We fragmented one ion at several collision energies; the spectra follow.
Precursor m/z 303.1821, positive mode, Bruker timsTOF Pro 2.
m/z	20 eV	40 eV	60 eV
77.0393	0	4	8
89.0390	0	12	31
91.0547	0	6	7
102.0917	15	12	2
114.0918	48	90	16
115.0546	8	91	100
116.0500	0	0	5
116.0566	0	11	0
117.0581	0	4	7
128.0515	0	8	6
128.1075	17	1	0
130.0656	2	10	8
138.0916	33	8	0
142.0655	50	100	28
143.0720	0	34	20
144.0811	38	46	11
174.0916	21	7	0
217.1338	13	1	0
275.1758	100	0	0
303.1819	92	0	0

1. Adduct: [M+H]+
2. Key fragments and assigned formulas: 114.0918 C6H12NO+, 102.0917 C5H12NO+, 89.0390 C7H5+
3. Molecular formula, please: C16H22N4O2
4. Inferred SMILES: n1(-c2cccc(COC)c2)cc(CN2CCOCC2C)nn1
5. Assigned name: (3R)-4-({1-[3-(methoxymethyl)phenyl]-1H-1,2,3-triazol-4-yl}methyl)-3-methylmorpholine
